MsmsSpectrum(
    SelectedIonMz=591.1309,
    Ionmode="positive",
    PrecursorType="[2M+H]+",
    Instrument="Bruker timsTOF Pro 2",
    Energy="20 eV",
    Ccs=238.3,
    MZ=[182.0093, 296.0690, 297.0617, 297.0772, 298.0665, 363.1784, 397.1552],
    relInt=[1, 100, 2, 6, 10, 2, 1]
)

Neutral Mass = 295.0611
Formula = C14H14ClNO4
Fragments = 296.0690 C14H15ClNO4+
